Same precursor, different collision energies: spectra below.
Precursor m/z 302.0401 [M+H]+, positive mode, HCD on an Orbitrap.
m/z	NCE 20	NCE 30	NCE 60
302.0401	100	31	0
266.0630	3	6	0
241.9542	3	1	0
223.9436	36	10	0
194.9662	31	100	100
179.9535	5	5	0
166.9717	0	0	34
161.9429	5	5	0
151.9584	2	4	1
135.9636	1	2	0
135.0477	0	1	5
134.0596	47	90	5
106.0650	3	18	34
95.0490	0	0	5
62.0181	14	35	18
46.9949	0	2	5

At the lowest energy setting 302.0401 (C16H13ClNOS+) is the base peak; at the highest, 194.9662 (C9H4ClOS+) is.
1. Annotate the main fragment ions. 194.9662 C9H4ClOS+, 166.9717 C8H4ClS+, 134.0596 C8H8NO+, 106.0650 C7H8N+
2. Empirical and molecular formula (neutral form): C16H12ClNOS
3. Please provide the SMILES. CN(C(=O)c1sc2ccccc2c1Cl)c1ccccc1
